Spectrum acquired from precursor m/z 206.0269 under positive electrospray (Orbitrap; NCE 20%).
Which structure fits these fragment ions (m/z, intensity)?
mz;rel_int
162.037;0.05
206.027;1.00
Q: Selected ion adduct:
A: [M+H]+
Q: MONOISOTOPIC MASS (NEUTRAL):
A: 205.0197
Q: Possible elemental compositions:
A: C10H7NO2S (-0.6 ppm), C4H6F3NO5 (-0.9 ppm), C8HF2N5 (-1.8 ppm), C5H8ClN5S (+3.6 ppm), C7H5F2NO4 (+4.7 ppm)
Q: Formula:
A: C10H7NO2S
Q: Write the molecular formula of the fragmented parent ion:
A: C10H8NO2S+
Q: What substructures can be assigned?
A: carboxylic acid; benzene ring; thiazole
Q: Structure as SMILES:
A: O=C(O)c1cnc(-c2ccccc2)s1
